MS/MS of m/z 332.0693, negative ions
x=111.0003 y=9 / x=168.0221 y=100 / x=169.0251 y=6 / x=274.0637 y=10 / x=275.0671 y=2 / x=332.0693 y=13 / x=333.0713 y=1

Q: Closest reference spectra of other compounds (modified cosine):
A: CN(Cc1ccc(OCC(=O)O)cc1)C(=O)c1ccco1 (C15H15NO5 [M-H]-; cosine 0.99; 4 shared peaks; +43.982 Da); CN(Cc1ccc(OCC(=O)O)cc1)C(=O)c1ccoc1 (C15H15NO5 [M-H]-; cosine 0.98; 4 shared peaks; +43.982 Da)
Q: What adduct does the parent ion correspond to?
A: [M-H]-
Q: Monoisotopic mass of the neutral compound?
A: 333.0768
Q: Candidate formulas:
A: C17H16ClNO4 (-0.6 ppm), C11H17ClN5O3P (+2.5 ppm), C18H17ClFNS (+3.5 ppm), C13H11F4N3O3 (+8.8 ppm); 79 CHNOPSFCl formulas within 10 ppm
Q: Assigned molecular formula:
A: C17H16ClNO4
Q: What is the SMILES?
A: CN(Cc1ccc(OCC(=O)O)cc1)C(=O)c1ccccc1Cl
Q: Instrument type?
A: Bruker timsTOF Pro 2
Q: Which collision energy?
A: stepped 20/40/60 eV
Q: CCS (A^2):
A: 184.4
